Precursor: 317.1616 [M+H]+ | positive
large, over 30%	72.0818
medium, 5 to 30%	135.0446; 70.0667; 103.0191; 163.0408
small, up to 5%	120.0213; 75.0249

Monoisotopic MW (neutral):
316.1535
Candidate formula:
C16H20N4O3
Identify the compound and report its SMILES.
COC(=O)c1ccc(C(=O)Nc2cnn(CCN(C)C)c2)cc1
Instrument:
Bruker timsTOF Pro 2
Energy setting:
60 eV
Collision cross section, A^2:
188.8
